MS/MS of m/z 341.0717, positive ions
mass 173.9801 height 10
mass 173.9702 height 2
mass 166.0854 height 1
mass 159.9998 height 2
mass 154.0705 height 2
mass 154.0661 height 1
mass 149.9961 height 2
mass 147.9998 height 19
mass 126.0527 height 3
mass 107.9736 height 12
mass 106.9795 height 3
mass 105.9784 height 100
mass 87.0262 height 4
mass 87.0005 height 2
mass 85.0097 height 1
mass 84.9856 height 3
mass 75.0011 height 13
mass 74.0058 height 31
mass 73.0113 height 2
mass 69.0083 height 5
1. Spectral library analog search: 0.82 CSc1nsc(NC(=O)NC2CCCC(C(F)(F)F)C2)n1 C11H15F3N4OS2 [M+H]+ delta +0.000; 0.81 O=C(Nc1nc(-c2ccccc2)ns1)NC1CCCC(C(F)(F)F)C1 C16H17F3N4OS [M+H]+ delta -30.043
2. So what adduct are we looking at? [M+H]+
3. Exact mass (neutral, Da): 340.0639
4. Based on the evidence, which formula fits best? C11H15F3N4OS2
5. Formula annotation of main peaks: 147.9998 C3H6N3S2+; 126.0527 C4H7F3N+; 84.9856 C2HN2S+
6. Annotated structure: s1nc(SC)nc1NC(=O)N(CCC(F)(F)F)C1CCC1
7. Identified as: 3-cyclobutyl-1-[3-(methylsulfanyl)-1,2,4-thiadiazol-5-yl]-3-(3,3,3-trifluoropropyl)urea
8. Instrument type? Bruker timsTOF Pro 2
9. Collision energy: 60 eV
10. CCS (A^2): 171.4
